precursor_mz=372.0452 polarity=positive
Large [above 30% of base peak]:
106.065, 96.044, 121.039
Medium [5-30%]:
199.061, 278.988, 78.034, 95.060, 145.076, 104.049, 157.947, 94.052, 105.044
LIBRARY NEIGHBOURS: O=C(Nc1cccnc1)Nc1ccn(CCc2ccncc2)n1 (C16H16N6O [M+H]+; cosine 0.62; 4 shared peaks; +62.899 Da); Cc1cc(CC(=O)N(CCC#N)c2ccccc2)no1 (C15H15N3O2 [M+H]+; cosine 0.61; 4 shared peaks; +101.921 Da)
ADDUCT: [M+H]+
FORMULA: C16H14BrN5O
PRECURSOR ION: C16H15BrN5O+
FRAGMENTS: 278.988 C10H8BrN4O+, 199.061 C10H7N4O+, 106.065 C7H8N+
SMILES: O=c1c(Br)c(NCCc2ccccn2)cnn1-c1ccccn1
INSTRUMENT: Orbitrap ID-X
COLLISION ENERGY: NCE 60%
